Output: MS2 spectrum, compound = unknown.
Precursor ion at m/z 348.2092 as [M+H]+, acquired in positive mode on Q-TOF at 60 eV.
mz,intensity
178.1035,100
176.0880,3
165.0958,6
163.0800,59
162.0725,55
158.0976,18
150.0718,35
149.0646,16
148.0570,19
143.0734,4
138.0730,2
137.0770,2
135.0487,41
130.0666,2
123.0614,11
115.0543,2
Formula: C19H26FN3O2
Smiles: CC(=O)N1CCC(NC(=O)CN2CCCc3c(C)ccc(F)c32)CC1
